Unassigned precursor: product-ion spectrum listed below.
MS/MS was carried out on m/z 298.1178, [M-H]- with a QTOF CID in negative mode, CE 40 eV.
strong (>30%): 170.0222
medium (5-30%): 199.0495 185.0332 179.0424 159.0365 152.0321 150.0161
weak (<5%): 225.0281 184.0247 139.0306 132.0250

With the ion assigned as [M-H]-, the free molecule has mass 298.1178 + 1.0073 = 299.1251.
formula_candidates=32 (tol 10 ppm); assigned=C14H16F3N3O; error=+1.8 ppm; rdbe=7
Product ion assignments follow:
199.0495 C9H6F3N2-, loss of C5H9NO
185.0332 C8H4F3N2-, loss of C6H11NO
179.0424 C9H5F2N2-, loss of C5H10FNO
170.0222 C8H3F3N-, loss of C6H12N2O
150.0161 C8H2F2N-, loss of C6H13FN2O
Interpreted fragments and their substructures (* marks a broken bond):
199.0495 *CNc1ccc(C#N)c(C(F)(F)F)c1
185.0332 *Nc1ccc(C#N)c(C(F)(F)F)c1
170.0222 *c1ccc(C#N)c(C(F)(F)F)c1
Conclusion: N-tert-butyl-2-{[4-cyano-3-(trifluoromethyl)phenyl]amino}acetamide, C14H16F3N3O, CC(C)(C)NC(=O)CNc1ccc(C#N)c(C(F)(F)F)c1.
